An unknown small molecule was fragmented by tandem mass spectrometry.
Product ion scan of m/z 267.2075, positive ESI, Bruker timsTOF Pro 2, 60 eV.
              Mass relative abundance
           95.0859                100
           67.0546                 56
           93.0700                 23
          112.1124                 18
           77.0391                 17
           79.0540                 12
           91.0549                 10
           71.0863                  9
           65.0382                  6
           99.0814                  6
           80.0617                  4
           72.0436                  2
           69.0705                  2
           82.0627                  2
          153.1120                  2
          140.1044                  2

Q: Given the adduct [M+H-H2O]+, what is the neutral mass? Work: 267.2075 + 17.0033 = 284.2108 Da.
At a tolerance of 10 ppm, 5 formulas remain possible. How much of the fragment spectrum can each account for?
C15H28N2O3 +2.8 ppm, 98%
C8H25FN8O2 +8.2 ppm, 20%
C10H26F2N6O -9.9 ppm, 13%
Best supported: C15H28N2O3, mass error +2.8 ppm, RDBE 3.
Assign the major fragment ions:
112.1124 C7H14N+, loss of C8H13NO2
95.0859 C7H11+, loss of C8H16N2O2
93.0700 C7H9+, loss of C8H18N2O2
91.0549 C7H7+, loss of C8H20N2O2
79.0540 C6H7+, loss of C9H20N2O2
77.0391 C6H5+, loss of C9H22N2O2
71.0863 C5H11+, loss of C10H16N2O2
67.0546 C5H7+, loss of C10H20N2O2
65.0382 C5H5+, loss of C10H22N2O2
Fragment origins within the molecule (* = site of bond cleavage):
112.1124 *CC1CCCCC1N*
95.0859 *CC1CCCCC1*
93.0700 *CC1CCCCC1*
79.0540 *C1CCCCC1*
All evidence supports C15H28N2O3 with the connectivity CC(C)(C)CC(=O)NCC(=O)NC1CCCCC1CO.
